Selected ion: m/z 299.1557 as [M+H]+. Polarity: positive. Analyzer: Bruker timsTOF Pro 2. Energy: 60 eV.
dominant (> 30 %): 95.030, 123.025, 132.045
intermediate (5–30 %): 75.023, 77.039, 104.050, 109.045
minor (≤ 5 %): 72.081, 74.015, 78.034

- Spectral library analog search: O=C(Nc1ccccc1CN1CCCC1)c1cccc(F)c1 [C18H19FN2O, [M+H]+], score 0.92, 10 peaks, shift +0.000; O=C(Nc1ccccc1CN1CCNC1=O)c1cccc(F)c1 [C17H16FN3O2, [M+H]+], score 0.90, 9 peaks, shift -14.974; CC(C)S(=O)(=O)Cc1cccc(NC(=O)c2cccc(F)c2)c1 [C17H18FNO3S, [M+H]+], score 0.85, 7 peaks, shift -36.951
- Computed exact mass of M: 298.1481
- Anyone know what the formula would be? C18H19FN2O
- Top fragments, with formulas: 132.045 C8H6NO+; 123.025 C7H4FO+; 109.045 C7H6F+; 95.030 C6H4F+; 77.039 C6H5+; 75.023 C6H3+; 74.015 C6H2+
- Which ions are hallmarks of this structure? 109.045 = fluorobenzyl; 77.039 = phenyl
- Putative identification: 2-fluoro-N-{2-[(pyrrolidin-1-yl)methyl]phenyl}benzamide
- Structure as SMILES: O=C(Nc1ccccc1CN1CCCC1)c1ccccc1F
